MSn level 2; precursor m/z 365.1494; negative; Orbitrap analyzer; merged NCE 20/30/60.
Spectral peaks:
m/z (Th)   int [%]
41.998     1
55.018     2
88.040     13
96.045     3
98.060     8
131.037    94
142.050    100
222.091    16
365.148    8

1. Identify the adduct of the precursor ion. [M-H]-
2. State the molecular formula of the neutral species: C21H22N2O4
3. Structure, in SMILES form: CC(NC(=O)CCn1ccc2ccc(OCc3ccccc3)cc21)C(=O)O
